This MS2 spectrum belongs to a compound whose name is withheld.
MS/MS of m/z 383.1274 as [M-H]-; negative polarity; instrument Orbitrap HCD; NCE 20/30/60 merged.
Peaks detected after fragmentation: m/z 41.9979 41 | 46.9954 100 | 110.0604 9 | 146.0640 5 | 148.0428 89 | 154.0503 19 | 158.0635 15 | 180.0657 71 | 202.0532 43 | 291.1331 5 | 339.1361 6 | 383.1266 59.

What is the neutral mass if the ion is [M-H]-? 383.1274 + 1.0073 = 384.1347 Da.
Accurate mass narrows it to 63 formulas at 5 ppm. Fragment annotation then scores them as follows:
C12H25ClN6O4S +0.1 ppm, 99%
C15H26F2N2O3S2 -1.6 ppm, 99%
C17H24N2O6S -2.2 ppm, 99%
Tied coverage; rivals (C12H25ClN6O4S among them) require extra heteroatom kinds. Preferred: C17H24N2O6S, -2.2 ppm, RDBE 7.
Reading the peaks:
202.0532 C8H12NO3S-, loss of C9H11NO3
180.0657 C9H10NO3-, loss of C8H13NO3S
148.0428 C5H10NO2S-, loss of C12H13NO4
46.9954 CH3S-, loss of C16H20N2O6
41.9979 CNO-, loss of C16H23NO5S; cyanate
Solution: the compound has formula C17H24N2O6S and SMILES COc1ccc(C(=O)NCCC(=O)NC(CCSC)C(=O)O)cc1OC.
